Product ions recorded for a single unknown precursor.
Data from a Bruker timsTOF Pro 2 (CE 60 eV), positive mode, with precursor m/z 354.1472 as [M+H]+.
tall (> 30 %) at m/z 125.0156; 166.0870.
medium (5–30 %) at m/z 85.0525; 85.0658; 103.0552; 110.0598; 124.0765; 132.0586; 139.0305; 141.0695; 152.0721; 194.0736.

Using [M+H]+, the arithmetic 354.1472 - 1.0073 gives 353.1399 Da for M.
Elemental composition C18H24ClNO4 (+1.5 ppm, RDBE 7), picked from 63 formulas within 10 ppm.
Fragments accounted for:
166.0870 C9H12NO2+, loss of C9H13ClO2
139.0305 C8H8Cl+, loss of C10H17NO4
125.0156 C7H6Cl+, loss of C11H19NO4; chlorobenzyl
124.0765 C7H10NO+, loss of C11H15ClO3
85.0658 C5H9O+, loss of C13H16ClNO3
These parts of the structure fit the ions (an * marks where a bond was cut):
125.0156 *Cc1cccc(Cl)c1
85.0658 *C1(*)CCOCC1
Verdict: 3-[(3-chlorophenyl)methyl]-1-(4-methoxyoxane-4-carbonyl)pyrrolidin-3-ol, formula C18H24ClNO4, SMILES COC1(C(=O)N2CCC(O)(Cc3cccc(Cl)c3)C2)CCOCC1.
Some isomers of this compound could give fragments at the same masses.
